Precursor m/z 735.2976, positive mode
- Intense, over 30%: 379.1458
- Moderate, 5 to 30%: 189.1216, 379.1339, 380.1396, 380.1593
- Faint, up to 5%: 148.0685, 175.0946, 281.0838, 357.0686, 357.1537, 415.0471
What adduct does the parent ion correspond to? [2M+Na]+. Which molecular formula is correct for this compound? C20H21FN2O3. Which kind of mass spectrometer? Bruker timsTOF Pro 2. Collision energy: 40 eV. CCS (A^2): 252.5.
